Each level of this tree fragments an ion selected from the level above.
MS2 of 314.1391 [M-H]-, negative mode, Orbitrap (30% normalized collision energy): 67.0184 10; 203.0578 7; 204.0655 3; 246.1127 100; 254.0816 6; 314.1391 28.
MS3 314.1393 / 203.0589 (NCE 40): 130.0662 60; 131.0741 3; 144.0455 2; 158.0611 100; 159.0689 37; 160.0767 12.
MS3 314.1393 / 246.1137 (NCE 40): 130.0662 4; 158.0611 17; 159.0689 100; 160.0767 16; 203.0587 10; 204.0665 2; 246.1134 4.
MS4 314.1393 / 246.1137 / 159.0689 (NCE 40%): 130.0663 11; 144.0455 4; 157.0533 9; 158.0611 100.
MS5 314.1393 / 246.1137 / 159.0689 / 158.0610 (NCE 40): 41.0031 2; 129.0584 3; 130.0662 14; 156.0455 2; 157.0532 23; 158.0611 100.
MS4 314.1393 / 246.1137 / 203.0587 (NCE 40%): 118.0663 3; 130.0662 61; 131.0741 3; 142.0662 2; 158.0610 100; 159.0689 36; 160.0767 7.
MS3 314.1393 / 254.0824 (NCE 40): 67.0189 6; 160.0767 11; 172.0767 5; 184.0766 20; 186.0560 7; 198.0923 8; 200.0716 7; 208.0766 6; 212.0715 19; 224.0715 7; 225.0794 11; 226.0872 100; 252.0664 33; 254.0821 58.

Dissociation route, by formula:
C18H20NO4-, minus C7H11O gives C11H9NO3-
C18H20NO4-, minus C4H4O gives C14H16NO3-, minus C4H7O2 gives C10H9NO-, minus H gives C10H8NO-
C18H20NO4-, minus C4H4O gives C14H16NO3-, minus C3H7 gives C11H9NO3-
C18H20NO4-, minus C3H8O gives C15H12NO3-
Formula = C18H21NO4
Smiles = CC1=C(C(=O)OC(C)C)C(c2ccco2)C2=C(CCCC2=O)N1
